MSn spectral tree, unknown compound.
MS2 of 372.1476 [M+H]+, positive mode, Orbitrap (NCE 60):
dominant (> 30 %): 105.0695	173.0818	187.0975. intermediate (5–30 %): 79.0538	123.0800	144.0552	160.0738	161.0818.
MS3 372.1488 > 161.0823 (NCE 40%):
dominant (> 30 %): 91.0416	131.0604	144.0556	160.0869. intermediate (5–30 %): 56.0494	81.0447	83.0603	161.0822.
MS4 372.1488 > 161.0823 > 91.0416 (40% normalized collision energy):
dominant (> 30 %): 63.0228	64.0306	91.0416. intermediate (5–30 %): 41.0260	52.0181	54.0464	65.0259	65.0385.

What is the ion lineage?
C18H22N5O2S+ -(C10H13NO2S)-> C8H9N4+
Chemical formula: C18H21N5O2S. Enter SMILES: c1(-n2cccc2)ccc(NCCNS(=O)(=O)c2cc(C)ccc2C)nn1.
